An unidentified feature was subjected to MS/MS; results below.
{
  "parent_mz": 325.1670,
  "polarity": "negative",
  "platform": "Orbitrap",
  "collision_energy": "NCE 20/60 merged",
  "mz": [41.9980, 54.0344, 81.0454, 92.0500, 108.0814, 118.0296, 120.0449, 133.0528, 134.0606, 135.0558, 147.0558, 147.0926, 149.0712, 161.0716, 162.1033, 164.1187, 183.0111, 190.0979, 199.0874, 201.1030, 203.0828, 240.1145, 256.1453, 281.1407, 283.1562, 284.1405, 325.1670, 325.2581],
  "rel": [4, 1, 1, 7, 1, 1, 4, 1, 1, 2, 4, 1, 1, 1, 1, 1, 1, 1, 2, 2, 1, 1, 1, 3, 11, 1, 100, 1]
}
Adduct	[M-H]-
Formula	C18H22N4O2
Smiles	CC(=O)Nc1ccc(C(=O)N2CCCC(c3cnn(C)c3)C2)cc1
